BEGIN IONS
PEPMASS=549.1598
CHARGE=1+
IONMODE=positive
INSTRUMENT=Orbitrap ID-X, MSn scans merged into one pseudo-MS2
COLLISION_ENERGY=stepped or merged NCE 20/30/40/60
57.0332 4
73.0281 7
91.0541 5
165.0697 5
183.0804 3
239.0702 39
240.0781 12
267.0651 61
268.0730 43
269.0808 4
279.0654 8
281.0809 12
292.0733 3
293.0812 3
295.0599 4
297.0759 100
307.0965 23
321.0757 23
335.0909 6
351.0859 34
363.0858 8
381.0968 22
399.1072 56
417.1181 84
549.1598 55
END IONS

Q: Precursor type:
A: [M+H]+
Q: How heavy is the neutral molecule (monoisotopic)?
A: 548.1530
Q: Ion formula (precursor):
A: C26H29O13+
Q: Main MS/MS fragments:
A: 417.1181 C21H21O9+; 297.0759 C17H13O5+; 267.0651 C16H11O4+
Q: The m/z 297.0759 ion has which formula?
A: C17H13O5+
Q: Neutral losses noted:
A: C5H8O4 (an anhydropentose) to 417.1181
Q: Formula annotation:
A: C26H28O13
Q: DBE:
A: 13
Q: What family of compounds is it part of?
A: Isoflavonoids
Q: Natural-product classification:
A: Shikimates and Phenylpropanoids; Isoflavonoids
Q: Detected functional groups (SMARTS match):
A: phenol, alcohol, glycoside, benzene ring
Q: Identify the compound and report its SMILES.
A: O=c1c(-c2ccc(O)cc2)coc2c(C3OC(COC4OCC(O)C(O)C4O)C(O)C(O)C3O)c(O)ccc12
Q: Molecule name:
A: Puerarin 6''-O-xyloside
